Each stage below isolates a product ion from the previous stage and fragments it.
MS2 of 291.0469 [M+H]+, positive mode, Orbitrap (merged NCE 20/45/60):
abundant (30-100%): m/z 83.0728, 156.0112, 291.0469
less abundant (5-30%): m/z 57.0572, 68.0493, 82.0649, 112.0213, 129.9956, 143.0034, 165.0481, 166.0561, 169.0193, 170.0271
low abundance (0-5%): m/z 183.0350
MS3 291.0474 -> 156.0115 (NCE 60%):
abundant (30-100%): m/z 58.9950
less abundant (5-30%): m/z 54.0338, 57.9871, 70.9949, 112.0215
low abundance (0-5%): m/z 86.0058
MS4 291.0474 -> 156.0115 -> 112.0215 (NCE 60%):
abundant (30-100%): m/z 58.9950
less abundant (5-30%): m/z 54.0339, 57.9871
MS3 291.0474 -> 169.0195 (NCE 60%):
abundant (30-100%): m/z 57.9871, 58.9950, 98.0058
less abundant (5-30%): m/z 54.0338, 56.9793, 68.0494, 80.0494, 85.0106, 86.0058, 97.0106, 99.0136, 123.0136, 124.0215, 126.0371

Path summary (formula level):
C10H15N2O4S2+ -(C4H9NO2S)-> C6H6NO2S+ -(CO2)-> C5H6NS+
C10H15N2O4S2+ -(C3H8NO2S)-> C7H7NO2S+
1. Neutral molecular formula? C10H14N2O4S2
2. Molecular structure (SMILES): CS(=O)(=O)N1CCC(c2ncc(C(=O)O)s2)CC1
